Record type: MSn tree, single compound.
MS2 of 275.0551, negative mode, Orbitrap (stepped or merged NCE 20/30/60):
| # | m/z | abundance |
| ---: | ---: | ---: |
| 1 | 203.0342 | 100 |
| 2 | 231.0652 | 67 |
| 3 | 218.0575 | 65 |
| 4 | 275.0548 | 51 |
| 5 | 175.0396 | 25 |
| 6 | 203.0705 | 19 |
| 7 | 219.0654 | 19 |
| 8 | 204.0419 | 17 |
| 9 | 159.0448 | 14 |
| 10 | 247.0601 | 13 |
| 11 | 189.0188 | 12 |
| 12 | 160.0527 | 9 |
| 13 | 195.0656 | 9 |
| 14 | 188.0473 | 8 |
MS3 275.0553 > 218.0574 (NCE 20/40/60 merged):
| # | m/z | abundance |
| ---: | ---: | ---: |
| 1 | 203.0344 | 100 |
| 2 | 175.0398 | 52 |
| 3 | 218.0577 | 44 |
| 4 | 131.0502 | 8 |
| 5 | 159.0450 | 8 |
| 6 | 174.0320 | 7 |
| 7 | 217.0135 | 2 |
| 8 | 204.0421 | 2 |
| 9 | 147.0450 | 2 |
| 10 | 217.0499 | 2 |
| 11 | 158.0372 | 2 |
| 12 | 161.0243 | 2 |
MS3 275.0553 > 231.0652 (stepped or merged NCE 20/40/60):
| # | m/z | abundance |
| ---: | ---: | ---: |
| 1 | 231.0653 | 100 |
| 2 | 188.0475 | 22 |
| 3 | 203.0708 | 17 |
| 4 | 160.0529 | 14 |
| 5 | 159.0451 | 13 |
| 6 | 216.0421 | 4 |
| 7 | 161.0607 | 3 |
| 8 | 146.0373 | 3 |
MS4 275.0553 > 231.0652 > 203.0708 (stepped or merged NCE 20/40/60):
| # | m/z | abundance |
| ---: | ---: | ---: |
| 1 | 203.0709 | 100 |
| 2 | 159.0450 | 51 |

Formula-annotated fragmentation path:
C14H11O6- -(C2HO2)-> C12H10O4-
C14H11O6- -(CO2)-> C13H11O4- -(CO)-> C12H11O3-
Name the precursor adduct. [M-H]-
Which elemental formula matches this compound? C14H12O6
Exam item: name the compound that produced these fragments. Talaroflavone
Inferred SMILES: COc1cc(O)c2c(c1)C1(OC2=O)C(C)=CC(=O)C1O
Most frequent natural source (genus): Alternaria
